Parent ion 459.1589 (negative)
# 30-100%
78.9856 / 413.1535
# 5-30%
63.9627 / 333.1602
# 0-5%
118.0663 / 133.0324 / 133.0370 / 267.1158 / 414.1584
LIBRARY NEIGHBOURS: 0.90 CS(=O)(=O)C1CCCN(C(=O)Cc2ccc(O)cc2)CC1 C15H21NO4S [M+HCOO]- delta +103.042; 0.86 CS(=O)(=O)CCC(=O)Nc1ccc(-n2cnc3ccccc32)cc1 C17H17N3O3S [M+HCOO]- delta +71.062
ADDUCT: [M+HCOO]-
CANDIDATE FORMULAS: C22H26N2O4S (-1.5 ppm), C15H31N2O7PS (+4.2 ppm), C27H23FO3 (-5.9 ppm); 156 CHNOPSFCl formulas within 10 ppm
FORMULA: C22H26N2O4S
FRAGMENTS: 413.1535 C22H25N2O4S-, 333.1602 C21H21N2O2-, 118.0663 C8H8N-, 78.9856 CH3O2S-, 63.9627 O2S-
GROUPS: amide, sulfone, benzene ring, piperidine
SMILES: Cc1cccc(CNC(=O)c2ccc(C(=O)N3CCCC(S(C)(=O)=O)C3)cc2)c1
INSTRUMENT: Bruker timsTOF Pro 2
COLLISION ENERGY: 40 eV
CCS: 210.6
